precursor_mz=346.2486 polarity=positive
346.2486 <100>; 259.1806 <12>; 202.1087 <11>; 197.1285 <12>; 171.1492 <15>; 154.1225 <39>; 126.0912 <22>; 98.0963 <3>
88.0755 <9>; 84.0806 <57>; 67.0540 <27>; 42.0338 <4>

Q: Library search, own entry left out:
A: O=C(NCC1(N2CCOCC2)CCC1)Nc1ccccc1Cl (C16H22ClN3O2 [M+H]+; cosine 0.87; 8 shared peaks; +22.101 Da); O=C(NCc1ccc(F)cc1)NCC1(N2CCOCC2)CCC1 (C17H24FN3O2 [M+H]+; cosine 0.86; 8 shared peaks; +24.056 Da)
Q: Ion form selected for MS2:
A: [M+H]+
Q: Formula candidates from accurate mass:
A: C20H31N3O2 (-0.9 ppm), C15H32ClN7 (+1.6 ppm), C15H31F4N3O (+2.9 ppm); 7 CHNOPSFCl formulas within 5 ppm
Q: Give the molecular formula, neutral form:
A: C20H31N3O2
Q: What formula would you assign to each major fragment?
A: 154.1225 C9H16NO+, 84.0806 C5H10N+, 67.0540 C5H7+
Q: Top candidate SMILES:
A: CC(C)(C)c1ccc(NC(=O)NCC2(N3CCOCC3)CCC2)cc1
Q: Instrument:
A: Orbitrap ID-X, MSn scans merged into one pseudo-MS2
Q: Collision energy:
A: stepped or merged NCE 20/40/45/60
